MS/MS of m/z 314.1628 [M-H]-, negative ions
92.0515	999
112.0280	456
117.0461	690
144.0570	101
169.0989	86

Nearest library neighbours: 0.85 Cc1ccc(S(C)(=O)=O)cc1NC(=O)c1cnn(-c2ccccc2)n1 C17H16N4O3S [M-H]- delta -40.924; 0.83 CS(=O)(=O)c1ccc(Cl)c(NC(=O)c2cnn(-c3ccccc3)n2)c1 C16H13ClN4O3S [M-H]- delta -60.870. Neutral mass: 315.1695. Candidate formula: C16H21N5O2. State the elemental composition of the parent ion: C16H20N5O2-. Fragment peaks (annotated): 169.0989 C8H13N2O2-; 144.0570 C8H6N3-; 92.0515 C6H6N-. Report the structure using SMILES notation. c1(-n2ncc(C(=O)NC(CC(C)C)C(=O)NC)n2)ccccc1. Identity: N,4-dimethyl-2-[(2-phenyl-2H-1,2,3-triazol-4-yl)formamido]pentanamide. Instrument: Bruker timsTOF Pro 2. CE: 40 eV. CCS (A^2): 184.7.
